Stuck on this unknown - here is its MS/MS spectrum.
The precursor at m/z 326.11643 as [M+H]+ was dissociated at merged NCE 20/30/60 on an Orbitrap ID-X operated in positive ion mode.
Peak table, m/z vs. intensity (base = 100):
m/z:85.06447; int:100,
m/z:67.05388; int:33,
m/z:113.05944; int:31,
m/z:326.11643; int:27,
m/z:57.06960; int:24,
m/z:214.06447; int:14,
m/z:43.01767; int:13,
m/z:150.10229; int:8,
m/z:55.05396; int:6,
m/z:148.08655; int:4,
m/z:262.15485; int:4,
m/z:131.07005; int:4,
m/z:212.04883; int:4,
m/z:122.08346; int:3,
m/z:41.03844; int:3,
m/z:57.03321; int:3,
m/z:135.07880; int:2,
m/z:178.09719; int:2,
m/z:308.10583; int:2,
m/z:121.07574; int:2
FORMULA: C14H19N3O4S
SMILES: CN1c2ccc(NC(=O)C3CCOCC3)cc2N(C)S1(=O)=O
